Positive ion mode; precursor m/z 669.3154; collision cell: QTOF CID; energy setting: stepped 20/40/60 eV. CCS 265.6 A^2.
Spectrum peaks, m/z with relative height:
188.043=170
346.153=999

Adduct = [2M+Na]+
Neutral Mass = 323.1634
Formula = C19H21N3O2
Fragments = 346.153 C19H21N3NaO2+, 188.043 C7H7N3NaO2+
Smiles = COc1ccc(C(=O)N2CC3(CCCC3)C2c2ccccc2)nn1
